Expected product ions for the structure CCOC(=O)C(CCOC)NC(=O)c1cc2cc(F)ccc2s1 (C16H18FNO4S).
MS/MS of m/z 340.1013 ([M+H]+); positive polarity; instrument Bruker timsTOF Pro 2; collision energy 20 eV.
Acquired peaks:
x:178.997 h:62 annotation:C9H4FOS+, x:234.039 h:24 annotation:C12H9FNOS+, x:266.065 h:56 annotation:C13H13FNO2S+, x:280.045 h:11 annotation:C13H11FNO3S+, x:294.060 h:5 annotation:C14H13FNO3S+, x:308.075 h:100 annotation:C15H15FNO3S+, x:340.102 h:3 annotation:C16H19FNO4S+
CCS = 178.0
